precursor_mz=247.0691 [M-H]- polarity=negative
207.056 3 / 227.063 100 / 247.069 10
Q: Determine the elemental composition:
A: C13H10F2N2O
Q: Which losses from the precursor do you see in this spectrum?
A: FH (hydrogen fluoride) to 227.063
Q: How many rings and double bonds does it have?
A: 9
Q: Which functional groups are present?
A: amide, benzene ring, pyridine, aryl fluoride
Q: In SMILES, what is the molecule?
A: Cc1ncccc1C(=O)Nc1cccc(F)c1F
Q: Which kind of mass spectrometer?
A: Bruker timsTOF Pro 2
Q: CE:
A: 20 eV
Q: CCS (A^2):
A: 150.6
